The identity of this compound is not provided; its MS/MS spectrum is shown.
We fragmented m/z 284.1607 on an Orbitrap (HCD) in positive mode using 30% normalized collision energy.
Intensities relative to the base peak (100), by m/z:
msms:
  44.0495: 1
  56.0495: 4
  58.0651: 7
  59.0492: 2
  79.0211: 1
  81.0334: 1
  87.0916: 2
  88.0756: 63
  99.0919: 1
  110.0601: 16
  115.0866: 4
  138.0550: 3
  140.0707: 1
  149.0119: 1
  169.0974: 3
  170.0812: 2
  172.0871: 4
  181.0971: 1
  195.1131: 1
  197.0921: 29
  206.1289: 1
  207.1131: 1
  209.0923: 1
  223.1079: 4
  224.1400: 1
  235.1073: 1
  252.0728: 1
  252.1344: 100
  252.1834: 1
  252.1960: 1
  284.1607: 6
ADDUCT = [M+H]+
FORMULA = C13H21N3O4
NAME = 4-[1-(2-methoxyethyl)-5-oxopyrrolidine-3-carbonyl]-1,4-diazepan-2-one
SMILES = O=C(C1CC(=O)N(CCOC)C1)N1CCCNC(=O)C1
